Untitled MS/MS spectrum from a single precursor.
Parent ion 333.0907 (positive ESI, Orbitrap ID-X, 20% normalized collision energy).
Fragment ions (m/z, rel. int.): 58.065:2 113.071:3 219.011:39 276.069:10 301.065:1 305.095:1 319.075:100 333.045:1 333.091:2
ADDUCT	[M+H]+
FORMULA	C16H16N2O4S
GROUPS	ester; amide; lactam; methoxy; benzene ring; piperazine; thiophene
SMILES	COC(=O)c1cccc2sc(C(=O)N3CC(=O)NC(C)C3)cc12
